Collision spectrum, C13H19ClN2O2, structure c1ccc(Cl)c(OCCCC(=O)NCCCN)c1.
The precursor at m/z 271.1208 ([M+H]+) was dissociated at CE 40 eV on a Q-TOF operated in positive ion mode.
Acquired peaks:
data <- data.frame(mz = c(99.069, 98.061, 197.037, 141.012, 155.027, 126.092, 69.034, 129.011, 179.027, 70.066, 254.095, 86.061, 84.045, 169.043, 143.050, 91.055, 144.058, 143.119, 113.016, 93.034),
  intensity = c(100, 45, 35, 34, 29, 16, 14, 10, 7, 6, 6, 6, 4, 4, 4, 3, 3, 3, 2, 2),
  ion = c("C5H9NO+", "C5H8NO+", "C10H10ClO2+", "C7H6ClO+", "C8H8ClO+", "C7H12NO+", "C4H5O+", "C6H6ClO+", "C10H8ClO+", "C4H8N+", "C13H17ClNO2+", "C4H8NO+", "C4H6NO+", "C9H10ClO+", "C10H7O+", "C7H7+", NA, "C7H15N2O+", "C6H6Cl+", "C6H5O+"))
Ion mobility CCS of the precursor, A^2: 157.5
